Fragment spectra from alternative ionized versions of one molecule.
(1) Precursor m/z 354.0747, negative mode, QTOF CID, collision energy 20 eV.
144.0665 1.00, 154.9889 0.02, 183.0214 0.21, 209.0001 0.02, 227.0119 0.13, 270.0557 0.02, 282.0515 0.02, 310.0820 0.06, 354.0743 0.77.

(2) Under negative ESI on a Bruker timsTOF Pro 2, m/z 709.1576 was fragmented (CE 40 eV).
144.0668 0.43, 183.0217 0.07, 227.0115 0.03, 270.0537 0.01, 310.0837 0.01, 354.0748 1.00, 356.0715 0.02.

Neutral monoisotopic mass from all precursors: 355.0820 from 354.0747 as [M-H]-; 355.0824 from 709.1576 as [2M-H]-.
FORMULA	C16H18ClNO6
FRAGMENTS	from the [2M-H]- precursor, 354.0748 C16H17ClNO6-; 227.0115 C10H8ClO4-; 183.0217 C9H8ClO2-; 144.0668 C6H10NO3-
SMILES	O=C(O)CC1CN(C(=O)Cc2cc(Cl)c3c(c2)OCCO3)CCO1
